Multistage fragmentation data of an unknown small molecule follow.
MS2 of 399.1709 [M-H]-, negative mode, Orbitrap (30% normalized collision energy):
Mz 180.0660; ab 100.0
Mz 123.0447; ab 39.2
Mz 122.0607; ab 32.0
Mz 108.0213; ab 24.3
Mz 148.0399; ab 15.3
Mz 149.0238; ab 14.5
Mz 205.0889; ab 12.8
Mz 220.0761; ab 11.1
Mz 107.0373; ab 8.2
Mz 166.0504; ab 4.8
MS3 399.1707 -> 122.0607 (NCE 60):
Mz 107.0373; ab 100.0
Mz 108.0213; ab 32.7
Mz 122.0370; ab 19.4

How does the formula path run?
C25H23N2O3- -(C18H15NO2)-> C7H8NO-
Q: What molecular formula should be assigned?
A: C25H24N2O3
Q: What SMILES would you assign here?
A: COc1ccccc1OCC(=O)NCC(c1ccccc1)c1c[nH]c2ccccc12
